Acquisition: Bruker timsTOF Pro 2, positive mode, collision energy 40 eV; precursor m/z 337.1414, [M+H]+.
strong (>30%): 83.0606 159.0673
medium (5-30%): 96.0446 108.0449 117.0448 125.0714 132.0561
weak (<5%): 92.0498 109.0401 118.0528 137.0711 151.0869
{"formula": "C17H16N6O2", "smiles": "o1nc(-c2n[nH]c3ccccc23)nc1CCCc1nc(C2CC2)no1"}
